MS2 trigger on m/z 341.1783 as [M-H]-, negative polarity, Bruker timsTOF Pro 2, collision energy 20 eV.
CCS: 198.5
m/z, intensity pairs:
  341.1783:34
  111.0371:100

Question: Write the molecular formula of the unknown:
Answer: C19H23FN4O
Question: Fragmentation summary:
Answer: 111.0371 C5H4FN2-
Question: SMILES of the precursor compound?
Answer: O=C(NCC1CCN(CCc2ccccc2)C1)Nc1ccncc1F
